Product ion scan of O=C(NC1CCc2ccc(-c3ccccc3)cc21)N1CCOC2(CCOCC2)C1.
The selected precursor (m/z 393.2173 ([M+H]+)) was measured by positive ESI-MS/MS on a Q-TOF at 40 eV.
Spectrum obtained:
97.0656 = 0.173 (C6H9O+), 128.1077 = 0.041 (C7H14NO+), 140.1076 = 0.036 (C8H14NO+), 158.1182 = 0.160 (C8H16NO2+), 165.0705 = 0.128 (C13H9+),
178.0781 = 0.391 (C14H10+), 193.1019 = 1.000 (C15H13+), 201.1241 = 0.071 (C9H17N2O3+)
Collision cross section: 200.4
